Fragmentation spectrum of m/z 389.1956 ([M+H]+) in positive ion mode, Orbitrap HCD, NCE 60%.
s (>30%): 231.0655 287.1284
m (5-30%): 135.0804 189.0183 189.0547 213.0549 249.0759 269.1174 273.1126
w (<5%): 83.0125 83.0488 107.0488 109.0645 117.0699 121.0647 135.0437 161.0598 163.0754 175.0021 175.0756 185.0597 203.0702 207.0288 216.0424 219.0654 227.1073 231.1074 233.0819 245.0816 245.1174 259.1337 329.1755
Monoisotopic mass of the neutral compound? 388.1886. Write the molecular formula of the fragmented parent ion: C22H29O6+. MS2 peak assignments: 287.1284 C17H19O4+; 273.1126 C16H17O4+; 231.0655 C13H11O4+. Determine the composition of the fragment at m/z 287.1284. C17H19O4+. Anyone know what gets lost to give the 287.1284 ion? C5H10O2. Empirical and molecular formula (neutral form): C22H28O6. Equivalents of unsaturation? 9. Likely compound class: Organoheterocyclic compounds > Benzopyrans > 1-benzopyrans. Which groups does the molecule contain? carboxylic acid; ketone; phenol; benzene ring. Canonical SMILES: CCCC(CC(=O)O)c1c(O)c2c(c3c1OC(C)(C)C=C3)OC(C)C(C)C2=O. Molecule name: Calolongic acid.
